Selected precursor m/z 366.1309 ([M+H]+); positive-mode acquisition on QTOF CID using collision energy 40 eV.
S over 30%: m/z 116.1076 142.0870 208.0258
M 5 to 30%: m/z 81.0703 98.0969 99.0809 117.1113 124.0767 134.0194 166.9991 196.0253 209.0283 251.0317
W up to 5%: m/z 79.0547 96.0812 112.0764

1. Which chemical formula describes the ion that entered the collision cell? C17H24N3O2S2+
2. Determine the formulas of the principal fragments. 208.0258 C10H10NS2+; 142.0870 C7H12NO2+; 116.1076 C6H14NO+
3. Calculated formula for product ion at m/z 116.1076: C6H14NO+
4. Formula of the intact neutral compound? C17H23N3O2S2
5. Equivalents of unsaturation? 8
6. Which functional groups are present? alcohol, urea, piperidine, thiophene, thiazole
7. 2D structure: Cc1nc(-c2ccc(CCNC(=O)N3CCC(CO)CC3)s2)cs1
